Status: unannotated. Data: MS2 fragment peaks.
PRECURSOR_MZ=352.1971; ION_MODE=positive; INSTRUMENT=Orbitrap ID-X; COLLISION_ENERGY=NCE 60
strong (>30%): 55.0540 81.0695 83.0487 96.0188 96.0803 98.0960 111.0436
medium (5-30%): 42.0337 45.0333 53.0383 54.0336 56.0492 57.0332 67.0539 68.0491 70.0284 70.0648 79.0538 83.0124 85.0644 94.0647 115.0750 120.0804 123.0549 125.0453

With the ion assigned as [M+H]+, the free molecule has mass 352.1971 - 1.0073 = 351.1898.
Mass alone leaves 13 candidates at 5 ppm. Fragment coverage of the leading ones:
C10H26N9O3P +0.6 ppm, 100%
C14H27F2N5OS -1.7 ppm, 91%
C16H25N5O4 -2.4 ppm, 100%
C15H28F2N3O2P +3.1 ppm, 98%
C14H24F3N5O2 +4.6 ppm, 100%
Parsimony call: C16H25N5O4 (-2.4 ppm, RDBE 7) beats C10H26N9O3P, which covers the fragments equally but needs more heteroatom kinds.
MS2 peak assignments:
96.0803 C6H10N+, loss of C10H16N4O4
96.0188 C3H2N3O+, loss of C13H24N2O3
83.0487 C5H7O+, loss of C11H19N5O3
81.0695 C6H9+, loss of C10H17N5O4
55.0540 C4H7+, loss of C12H19N5O4
Annotation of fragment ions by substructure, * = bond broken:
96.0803 *C1CCN(*)C(C)C1
96.0188 *C(=O)c1cn[nH]n1
83.0487 *C1(*)CCCOC1
Match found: C16H25N5O4 / COC1(C(=O)NC2CCN(C(=O)c3cn[nH]n3)C(C)C2)CCCOC1
